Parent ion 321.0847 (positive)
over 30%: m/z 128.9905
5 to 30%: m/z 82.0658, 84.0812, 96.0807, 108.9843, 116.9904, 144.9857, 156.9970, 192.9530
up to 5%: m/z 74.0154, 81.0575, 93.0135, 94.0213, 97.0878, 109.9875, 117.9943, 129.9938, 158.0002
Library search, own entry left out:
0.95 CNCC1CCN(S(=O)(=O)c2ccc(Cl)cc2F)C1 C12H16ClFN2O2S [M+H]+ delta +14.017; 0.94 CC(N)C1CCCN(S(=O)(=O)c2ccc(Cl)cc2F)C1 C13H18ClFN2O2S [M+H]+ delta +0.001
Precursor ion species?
[M+H]+
Molecular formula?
C13H18ClFN2O2S
Fragment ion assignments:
128.9905 C6H3ClF+; 108.9843 C6H2Cl+; 96.0807 C6H10N+
Top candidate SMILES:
CNCC1CCN(S(=O)(=O)c2ccc(F)cc2Cl)CC1
Which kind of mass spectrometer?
Bruker timsTOF Pro 2
CE:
60 eV
CCS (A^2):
165.8
